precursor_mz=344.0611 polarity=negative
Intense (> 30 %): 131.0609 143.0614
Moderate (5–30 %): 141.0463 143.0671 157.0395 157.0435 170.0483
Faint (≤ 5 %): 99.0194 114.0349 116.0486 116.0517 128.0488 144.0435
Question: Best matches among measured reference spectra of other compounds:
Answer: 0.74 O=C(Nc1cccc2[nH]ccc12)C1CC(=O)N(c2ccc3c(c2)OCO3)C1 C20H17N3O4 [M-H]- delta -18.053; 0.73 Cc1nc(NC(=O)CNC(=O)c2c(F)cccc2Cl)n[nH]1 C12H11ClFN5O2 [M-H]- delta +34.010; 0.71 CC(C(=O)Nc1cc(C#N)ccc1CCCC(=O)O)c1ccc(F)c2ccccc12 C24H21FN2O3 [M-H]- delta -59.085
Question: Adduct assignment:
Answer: [M-H]-
Question: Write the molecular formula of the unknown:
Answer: C17H13ClFN3O2
Question: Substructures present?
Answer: amide; benzene ring; indole; aryl fluoride; aryl chloride
Question: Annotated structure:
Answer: c1ccc(Cl)c(C(=O)NCC(=O)Nc2cccc3[nH]ccc23)c1F
Question: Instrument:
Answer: Bruker timsTOF Pro 2
Question: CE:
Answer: 60 eV
Question: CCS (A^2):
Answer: 179.0
